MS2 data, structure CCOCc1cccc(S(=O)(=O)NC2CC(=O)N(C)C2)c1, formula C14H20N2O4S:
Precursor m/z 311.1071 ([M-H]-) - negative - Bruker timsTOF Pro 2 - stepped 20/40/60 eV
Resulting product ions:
311.1077:100 C14H19N2O4S-, 214.0546:75 C9H12NO3S-, 150.0924:18, 199.0434:8 C9H11O3S-, 106.0655:8, 169.0200:7 C7H7NO2S-, 79.9803:4 H2NO2S-, 135.0816:3 C9H11O-, 78.9723:2 HNO2S-
